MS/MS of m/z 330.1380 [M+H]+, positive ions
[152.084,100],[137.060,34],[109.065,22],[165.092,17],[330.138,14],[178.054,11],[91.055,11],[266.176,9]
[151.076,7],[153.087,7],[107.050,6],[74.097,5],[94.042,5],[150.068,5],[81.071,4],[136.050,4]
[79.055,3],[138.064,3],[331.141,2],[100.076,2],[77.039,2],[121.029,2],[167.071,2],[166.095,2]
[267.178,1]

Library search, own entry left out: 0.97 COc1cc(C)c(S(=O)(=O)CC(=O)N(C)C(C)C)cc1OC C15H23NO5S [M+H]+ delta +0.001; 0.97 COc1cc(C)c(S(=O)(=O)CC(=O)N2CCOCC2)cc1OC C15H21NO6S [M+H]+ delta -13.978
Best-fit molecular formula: C15H23NO5S
Fragment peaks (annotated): 178.054 C6H12NO3S+; 152.084 C9H12O2+; 137.060 C8H9O2+; 109.065 C7H9O+; 91.055 C7H7+
Can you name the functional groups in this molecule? amide, sulfone, methoxy, benzene ring
State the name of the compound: 2-(4,5-dimethoxy-2-methylbenzenesulfonyl)-N,N-diethylacetamide
Any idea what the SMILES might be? N(CC)(CC)C(=O)CS(=O)(=O)c1cc(OC)c(OC)cc1C
MS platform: Bruker timsTOF Pro 2
Energy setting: 20/40/60 eV combined
Collision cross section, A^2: 174.9
